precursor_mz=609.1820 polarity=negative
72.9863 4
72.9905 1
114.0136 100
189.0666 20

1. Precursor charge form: [2M-H]-
2. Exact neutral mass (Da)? 305.0946
3. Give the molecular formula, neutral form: C13H15N5O2S
4. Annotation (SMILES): CNC(=O)c1cccc(CNC(=O)Nc2nnc(C)s2)c1
5. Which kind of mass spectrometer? Bruker timsTOF Pro 2
6. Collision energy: 60 eV
7. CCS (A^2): 237.5
